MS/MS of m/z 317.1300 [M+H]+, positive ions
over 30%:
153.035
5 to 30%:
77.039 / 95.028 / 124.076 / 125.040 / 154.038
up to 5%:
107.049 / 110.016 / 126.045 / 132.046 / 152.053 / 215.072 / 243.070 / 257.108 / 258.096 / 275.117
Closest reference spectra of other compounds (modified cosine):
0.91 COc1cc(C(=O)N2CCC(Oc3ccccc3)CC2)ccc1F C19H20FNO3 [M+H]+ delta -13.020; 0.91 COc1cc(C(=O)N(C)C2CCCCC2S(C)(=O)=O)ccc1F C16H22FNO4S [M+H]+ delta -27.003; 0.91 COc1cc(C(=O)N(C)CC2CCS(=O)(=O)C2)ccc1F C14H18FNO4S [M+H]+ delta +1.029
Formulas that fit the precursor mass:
C8H19F2N6O3P (+0.9 ppm), C17H17FN2O3 (+1.3 ppm), C9H21FN4O5S (+3.3 ppm), C12H17F5N2O2 (+5.4 ppm), C12H20N4O4S (+7.0 ppm); 52 CHNOPSFCl formulas within 10 ppm
Proposed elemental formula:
C17H17FN2O3
Annotated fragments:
153.035 C8H6FO2+; 125.040 C7H6FO+; 95.028 C6H4F+
Suggested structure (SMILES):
CC(=O)Nc1cccc(NC(=O)c2cccc(OC)c2F)c1C
MS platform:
Bruker timsTOF Pro 2
Which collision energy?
40 eV
CCS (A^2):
179.9
